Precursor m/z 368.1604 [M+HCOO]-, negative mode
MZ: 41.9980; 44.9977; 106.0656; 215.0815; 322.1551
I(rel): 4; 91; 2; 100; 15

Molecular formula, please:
C19H21N3O2
Which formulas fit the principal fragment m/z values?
322.1551 C19H20N3O2-; 215.0815 C12H11N2O2-; 41.9980 CNO-
Hallmark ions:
41.9980 = cyanate
Structural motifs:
alcohol, urea, benzene ring, indole
Proposed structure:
Cc1ccccc1NC(=O)NCC(O)c1ccc2c(ccn2C)c1
Instrument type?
Orbitrap ID-X
CE:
NCE 20%
